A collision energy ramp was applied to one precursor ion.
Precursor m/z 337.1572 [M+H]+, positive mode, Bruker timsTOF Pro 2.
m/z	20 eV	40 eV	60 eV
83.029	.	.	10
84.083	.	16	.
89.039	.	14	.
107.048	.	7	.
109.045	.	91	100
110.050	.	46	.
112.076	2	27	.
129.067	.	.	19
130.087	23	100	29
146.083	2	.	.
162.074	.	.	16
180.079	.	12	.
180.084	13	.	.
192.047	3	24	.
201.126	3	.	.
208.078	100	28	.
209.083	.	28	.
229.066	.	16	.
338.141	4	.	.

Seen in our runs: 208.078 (C11H11FNO2+) tops the low-energy scan, 109.045 (C7H6F+) tops the high-energy scan.
Q: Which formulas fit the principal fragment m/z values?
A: 208.078 C11H11FNO2+, 192.047 C10H7FNO2+, 180.084 C10H11FNO+, 130.087 C6H12NO2+, 129.067 C5H9N2O2+, 112.076 C6H10NO+, 109.045 C7H6F+, 89.039 C7H5+
Q: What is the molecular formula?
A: C17H21FN2O4
Q: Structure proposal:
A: CN(CC(=O)N1CCCC(C(=O)O)C1)C(=O)Cc1cccc(F)c1
Q: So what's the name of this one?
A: 1-{2-[2-(3-fluorophenyl)-N-methylacetamido]acetyl}piperidine-3-carboxylic acid
